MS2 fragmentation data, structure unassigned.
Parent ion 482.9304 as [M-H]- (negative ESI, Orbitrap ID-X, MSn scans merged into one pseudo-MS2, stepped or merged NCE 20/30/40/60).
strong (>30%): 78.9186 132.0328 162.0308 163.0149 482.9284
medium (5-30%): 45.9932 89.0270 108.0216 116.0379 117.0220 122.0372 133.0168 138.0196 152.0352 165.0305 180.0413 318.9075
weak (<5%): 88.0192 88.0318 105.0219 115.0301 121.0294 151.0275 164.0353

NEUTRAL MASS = 483.9382
PRECURSOR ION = C16H13Br2N4O4-
FRAGMENTS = 163.0149 C7H3N2O3-; 162.0308 C7H4N3O2-; 78.9186 Br-
DIAGNOSTIC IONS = 78.9186 = bromide
FORMULA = C16H14Br2N4O4
RDBE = 11
GROUPS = amide; phenol; aniline nitrogen; nitro; benzene ring; aryl bromide
NAME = L67
SMILES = Cc1c(Br)cc(NCC(=O)NN=Cc2cc([N+](=O)[O-])ccc2O)cc1Br
